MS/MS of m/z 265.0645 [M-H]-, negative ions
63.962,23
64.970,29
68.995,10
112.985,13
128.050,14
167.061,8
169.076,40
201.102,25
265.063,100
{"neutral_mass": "266.0725", "formula": "C12H14N2O3S", "fragments": "128.050 C9H6N-, 64.970 HO2S-, 63.962 O2S-", "groups": "methoxy; sulfonamide; benzene ring; pyridine", "smiles": "COCCNS(=O)(=O)c1cccc2cnccc12", "instrument": "Orbitrap ID-X", "collision_energy": "NCE 20/30/60 merged"}
